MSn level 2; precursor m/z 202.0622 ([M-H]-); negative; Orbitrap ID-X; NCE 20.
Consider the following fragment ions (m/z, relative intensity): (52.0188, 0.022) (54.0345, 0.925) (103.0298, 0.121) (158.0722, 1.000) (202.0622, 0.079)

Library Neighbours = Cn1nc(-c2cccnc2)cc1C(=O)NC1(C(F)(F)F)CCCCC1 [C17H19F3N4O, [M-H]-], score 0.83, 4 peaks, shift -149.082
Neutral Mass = 203.0695
Formula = C10H9N3O2
Fragments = 158.0722 C9H8N3-
Neutral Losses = CO2 (carbon dioxide) to 158.0722
Smiles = Cn1nc(-c2ccncc2)cc1C(=O)O
